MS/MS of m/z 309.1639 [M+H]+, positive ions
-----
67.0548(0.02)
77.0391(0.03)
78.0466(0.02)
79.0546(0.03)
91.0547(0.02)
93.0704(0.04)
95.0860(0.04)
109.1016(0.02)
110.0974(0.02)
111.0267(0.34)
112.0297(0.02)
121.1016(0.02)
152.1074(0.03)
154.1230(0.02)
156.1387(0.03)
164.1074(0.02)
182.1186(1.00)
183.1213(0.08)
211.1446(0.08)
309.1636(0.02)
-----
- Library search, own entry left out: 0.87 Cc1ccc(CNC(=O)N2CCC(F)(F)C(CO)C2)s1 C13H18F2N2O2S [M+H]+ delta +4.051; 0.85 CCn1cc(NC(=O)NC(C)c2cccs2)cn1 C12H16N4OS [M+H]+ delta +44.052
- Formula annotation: C16H24N2O2S
- Note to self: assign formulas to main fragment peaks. 211.1446 C11H19N2O2+; 182.1186 C10H16NO2+; 152.1074 C9H14NO+; 111.0267 C6H7S+; 95.0860 C7H11+; 93.0704 C7H9+; 77.0391 C6H5+
- Which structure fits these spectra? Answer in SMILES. Cc1csc(CNC(=O)N2CCC(C3CCOCC3)C2)c1
- MS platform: Bruker timsTOF Pro 2
- Energy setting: stepped 20/40/60 eV
- CCS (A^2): 180.2
